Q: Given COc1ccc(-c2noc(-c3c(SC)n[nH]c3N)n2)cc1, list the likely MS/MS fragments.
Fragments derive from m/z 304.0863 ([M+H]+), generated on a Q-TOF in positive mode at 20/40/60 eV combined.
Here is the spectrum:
#MZ	Abundance	Annotation
83.991	45
89.018	51
108.046	31
114.002	330
133.040	45	C7H5N2O+
135.031	56	C5H3N4O+
141.000	91
147.056	96	C8H7N2O+
148.064	33
149.072	45	C8H9N2O+
156.023	1000
174.067	68
175.051	34	C9H7N2O2+
181.018	47	C6H5N4OS+
242.068	179	C11H8N5O2+
256.084	36	C12H10N5O2+
257.091	321	C12H11N5O2+
272.037	28	C12H8N4O2S+
287.060	530	C13H11N4O2S+
304.087	450	C13H14N5O2S+
